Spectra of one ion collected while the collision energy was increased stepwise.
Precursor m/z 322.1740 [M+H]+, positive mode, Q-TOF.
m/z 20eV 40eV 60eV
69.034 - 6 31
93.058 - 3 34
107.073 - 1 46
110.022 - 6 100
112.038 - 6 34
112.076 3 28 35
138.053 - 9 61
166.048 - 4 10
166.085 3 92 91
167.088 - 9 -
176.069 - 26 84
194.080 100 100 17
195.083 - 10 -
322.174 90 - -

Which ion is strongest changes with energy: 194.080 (C8H11F3NO+) at the low end, 110.022 (C3H3F3N+) at the high end.
- Which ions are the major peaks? 194.080 C8H11F3NO+, 176.069 C8H9F3N+, 166.085 C7H11F3N+, 166.048 C6H7F3NO+, 138.053 C5H7F3N+, 112.076 C6H10NO+, 112.038 C3H5F3N+, 110.022 C3H3F3N+
- Write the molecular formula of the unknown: C14H22F3N3O2
- Any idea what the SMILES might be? O=C(NCCNC(=O)C1CCN(CC(F)(F)F)CC1)C1CC1
